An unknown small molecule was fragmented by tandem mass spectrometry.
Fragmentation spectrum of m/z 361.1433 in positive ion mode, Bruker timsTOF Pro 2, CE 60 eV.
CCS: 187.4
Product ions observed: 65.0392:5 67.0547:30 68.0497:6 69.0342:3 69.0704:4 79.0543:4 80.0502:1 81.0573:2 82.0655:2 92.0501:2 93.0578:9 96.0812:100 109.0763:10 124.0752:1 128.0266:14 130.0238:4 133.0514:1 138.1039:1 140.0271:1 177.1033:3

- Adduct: [M+H]+
- Neutral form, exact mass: 360.1353
- Which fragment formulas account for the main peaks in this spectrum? 128.0266 C6H7ClN+; 96.0812 C6H10N+; 67.0547 C5H7+
- Composition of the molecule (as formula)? C18H21ClN4O2
- Report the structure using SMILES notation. O=C(CNC1(c2noc(C3CC3)n2)CCCC1)Nc1ccc(Cl)cc1
